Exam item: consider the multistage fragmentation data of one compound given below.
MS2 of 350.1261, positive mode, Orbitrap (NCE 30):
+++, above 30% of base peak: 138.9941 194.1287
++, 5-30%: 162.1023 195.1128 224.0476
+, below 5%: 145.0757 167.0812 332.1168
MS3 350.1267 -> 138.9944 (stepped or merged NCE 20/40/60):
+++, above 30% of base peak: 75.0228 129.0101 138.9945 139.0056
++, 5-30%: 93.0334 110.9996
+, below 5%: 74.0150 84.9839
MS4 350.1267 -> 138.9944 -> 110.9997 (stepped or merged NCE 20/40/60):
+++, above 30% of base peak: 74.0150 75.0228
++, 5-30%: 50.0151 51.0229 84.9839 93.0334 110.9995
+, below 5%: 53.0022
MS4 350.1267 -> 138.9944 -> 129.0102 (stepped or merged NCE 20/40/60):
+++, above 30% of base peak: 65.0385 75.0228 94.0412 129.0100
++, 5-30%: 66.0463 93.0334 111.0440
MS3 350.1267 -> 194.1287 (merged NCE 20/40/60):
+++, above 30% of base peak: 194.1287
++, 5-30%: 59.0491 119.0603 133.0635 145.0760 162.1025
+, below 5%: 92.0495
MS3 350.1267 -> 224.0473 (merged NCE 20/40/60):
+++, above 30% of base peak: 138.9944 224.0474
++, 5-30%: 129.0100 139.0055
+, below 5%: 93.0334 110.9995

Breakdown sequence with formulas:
C17H21ClN3O3+ -(C10H17N3O2)-> C7H4ClO+ -(CO)-> C6H4Cl+
C17H21ClN3O3+ -(C7H5ClO2)-> C10H16N3O+
C17H21ClN3O3+ -(C6H10N2O)-> C11H11ClNO2+
Adduct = [M+H]+
Formula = C17H20ClN3O3
Smiles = c1nn(CCOC)cc1C1OCCC1NC(=O)c1ccc(Cl)cc1
